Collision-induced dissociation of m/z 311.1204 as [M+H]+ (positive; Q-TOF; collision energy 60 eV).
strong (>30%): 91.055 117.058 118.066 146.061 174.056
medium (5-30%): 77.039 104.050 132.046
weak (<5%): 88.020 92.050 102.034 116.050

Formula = C15H16F2N2O3
Smiles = O=C1CCc2cc(C(=O)N3CCC(OC(F)F)C3)ccc2N1
